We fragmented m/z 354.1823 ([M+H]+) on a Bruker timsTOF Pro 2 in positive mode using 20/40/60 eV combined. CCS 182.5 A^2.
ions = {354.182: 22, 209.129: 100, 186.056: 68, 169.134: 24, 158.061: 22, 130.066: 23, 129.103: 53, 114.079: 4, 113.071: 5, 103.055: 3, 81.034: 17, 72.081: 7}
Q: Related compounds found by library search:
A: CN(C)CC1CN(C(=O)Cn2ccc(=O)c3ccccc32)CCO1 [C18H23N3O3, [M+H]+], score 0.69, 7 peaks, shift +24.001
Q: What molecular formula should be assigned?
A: C20H23N3O3
Q: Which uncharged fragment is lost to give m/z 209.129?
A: C9H7NO
Q: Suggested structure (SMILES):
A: CN(C)CCN(Cc1ccco1)C(=O)Cn1ccc(=O)c2ccccc21
